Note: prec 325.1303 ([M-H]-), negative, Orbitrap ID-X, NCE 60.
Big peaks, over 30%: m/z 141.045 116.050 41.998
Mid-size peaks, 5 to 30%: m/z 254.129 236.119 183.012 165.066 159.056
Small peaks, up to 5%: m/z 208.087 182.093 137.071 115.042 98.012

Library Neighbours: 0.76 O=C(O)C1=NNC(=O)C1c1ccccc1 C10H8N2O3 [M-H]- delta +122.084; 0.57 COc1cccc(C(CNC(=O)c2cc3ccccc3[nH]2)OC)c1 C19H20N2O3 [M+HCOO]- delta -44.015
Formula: C17H18N4O3
Diagnostic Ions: 41.998 = cyanate
Smiles: C1CCCC2(NC(=O)NC2=O)C1NC(=O)c1cc2ccccc2[nH]1
